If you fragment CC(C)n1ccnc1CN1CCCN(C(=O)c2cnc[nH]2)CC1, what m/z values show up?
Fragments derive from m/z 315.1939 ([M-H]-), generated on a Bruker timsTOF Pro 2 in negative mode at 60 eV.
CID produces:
<pre>
94.0161(1.00)
109.0419(0.20) [C5H5N2O-]
122.0333(0.11)
124.0513(0.95) [C5H6N3O-]
136.0526(0.21) [C6H6N3O-]
148.0504(0.15) [C7H6N3O-]
164.0816(0.10) [C8H10N3O-]
180.0795(0.21)
193.1003(0.35)
193.1080(0.33) [C9H13N4O-]
315.1949(0.12) [C16H23N6O-]
</pre>
Ion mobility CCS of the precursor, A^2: 196.2
